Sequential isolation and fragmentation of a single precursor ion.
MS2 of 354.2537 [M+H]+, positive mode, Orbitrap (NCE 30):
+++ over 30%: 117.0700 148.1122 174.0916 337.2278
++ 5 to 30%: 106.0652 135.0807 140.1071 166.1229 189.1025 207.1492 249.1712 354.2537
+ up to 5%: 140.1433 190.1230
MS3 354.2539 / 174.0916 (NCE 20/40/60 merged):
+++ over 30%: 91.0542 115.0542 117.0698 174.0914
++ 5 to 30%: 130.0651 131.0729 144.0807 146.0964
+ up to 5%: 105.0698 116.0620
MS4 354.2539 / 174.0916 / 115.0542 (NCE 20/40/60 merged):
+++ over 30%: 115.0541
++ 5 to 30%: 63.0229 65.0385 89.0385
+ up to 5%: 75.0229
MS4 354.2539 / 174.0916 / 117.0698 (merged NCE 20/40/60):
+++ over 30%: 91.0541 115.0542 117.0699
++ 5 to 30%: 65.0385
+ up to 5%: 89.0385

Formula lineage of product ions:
C22H32N3O+, minus C11H20N2 gives C11H12NO+, minus C2H5NO gives C9H7+
C22H32N3O+, minus C11H20N2 gives C11H12NO+, minus C2H3NO gives C9H9+
formula: C22H31N3O
smiles: CN(C(=O)NCC1(N)C2CC3CC(C2)CC1C3)C1Cc2ccccc2C1
